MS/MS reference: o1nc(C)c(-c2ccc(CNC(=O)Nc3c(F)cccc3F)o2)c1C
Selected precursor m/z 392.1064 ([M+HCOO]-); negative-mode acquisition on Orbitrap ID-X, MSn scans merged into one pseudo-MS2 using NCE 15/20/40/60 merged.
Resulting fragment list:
LARGE, above 30% of base peak:
128.0314, 346.1000 [C17H14F2N3O3-]
MEDIUM, 5-30%:
44.9977, 88.0192 [C6H2N-], 122.0608 [C7H8NO-], 191.0822 [C10H11N2O2-], 303.0943
SMALL, below 5%:
164.0712 [C9H10NO2-]
